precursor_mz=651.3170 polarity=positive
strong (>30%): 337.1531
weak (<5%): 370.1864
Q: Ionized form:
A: [2M+Na]+
Q: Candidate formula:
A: C18H22N2O3
Q: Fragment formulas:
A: 337.1531 C18H22N2NaO3+
Q: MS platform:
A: Bruker timsTOF Pro 2
Q: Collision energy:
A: 20/40/60 eV combined
Q: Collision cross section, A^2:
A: 260.8
